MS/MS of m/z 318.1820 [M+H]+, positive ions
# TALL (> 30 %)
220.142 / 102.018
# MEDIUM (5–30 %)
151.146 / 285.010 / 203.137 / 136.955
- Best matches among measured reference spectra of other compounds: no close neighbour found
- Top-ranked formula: C17H23N3O3
- Deduce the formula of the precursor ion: C17H24N3O3+
- Product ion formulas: 220.142 C12H18N3O+
- Translate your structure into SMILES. c1ccnc(C(=O)N2CCN(C(=O)C3CCCO3)CC2)c1CC
- Which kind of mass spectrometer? Bruker timsTOF Pro 2
- Energy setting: 20 eV
- Collision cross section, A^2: 247.9
